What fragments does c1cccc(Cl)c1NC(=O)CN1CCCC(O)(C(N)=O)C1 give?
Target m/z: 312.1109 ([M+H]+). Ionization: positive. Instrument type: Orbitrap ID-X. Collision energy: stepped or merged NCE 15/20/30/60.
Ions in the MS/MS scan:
{157.0972, 100%} "C7H13N2O2+"
{312.1113, 73%} "C14H19ClN3O3+"
{112.0756, 50%} "C6H10NO+"
{139.0866, 37%} "C7H11N2O+"
{82.0649, 19%} "C5H8N+"
{96.0806, 11%} "C6H10N+"
{128.0705, 7%} "C6H10NO2+"
{110.0599, 7%} "C6H8NO+"
{267.0898, 4%} "C13H16ClN2O2+"
{100.0755, 4%} "C5H10NO+"
{84.0805, 3%} "C5H10N+"
{42.0337, 2%} "C2H4N+"
